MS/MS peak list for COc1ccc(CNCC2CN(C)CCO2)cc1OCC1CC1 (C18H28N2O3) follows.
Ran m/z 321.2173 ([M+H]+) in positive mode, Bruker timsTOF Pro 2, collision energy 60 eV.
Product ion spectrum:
77.0391 : 4 (C6H5+)
81.0704 : 2 (C6H9+)
91.0544 : 5 (C7H7+)
94.0413 : 28 (C6H6O+)
109.0651 : 4 (C7H9O+)
122.0366 : 55 (C7H6O2+)
137.0601 : 100 (C8H9O2+)
